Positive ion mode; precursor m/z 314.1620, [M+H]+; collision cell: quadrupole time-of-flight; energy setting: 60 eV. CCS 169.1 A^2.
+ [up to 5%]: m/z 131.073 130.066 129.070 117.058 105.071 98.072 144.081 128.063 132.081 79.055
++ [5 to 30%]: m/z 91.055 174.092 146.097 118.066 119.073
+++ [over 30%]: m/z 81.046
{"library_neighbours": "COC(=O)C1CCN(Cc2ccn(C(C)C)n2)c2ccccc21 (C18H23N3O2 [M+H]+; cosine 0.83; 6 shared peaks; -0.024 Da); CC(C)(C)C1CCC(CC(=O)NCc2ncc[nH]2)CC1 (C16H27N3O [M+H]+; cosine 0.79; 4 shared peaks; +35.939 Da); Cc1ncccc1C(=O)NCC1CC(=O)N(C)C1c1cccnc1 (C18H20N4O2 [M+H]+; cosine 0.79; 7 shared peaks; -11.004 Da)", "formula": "C16H19N5O2", "precursor_ion": "C16H20N5O2+", "fragments": "174.092 C11H12NO+, 146.097 C10H12N+, 131.073 C9H9N+, 130.066 C9H8N+, 119.073 C8H9N+, 118.066 C8H8N+, 91.055 C7H7+, 81.046 C4H5N2+", "smiles": "O=C(NCc1cccc(N2CCCC2=O)c1)NCc1cc[nH]n1"}
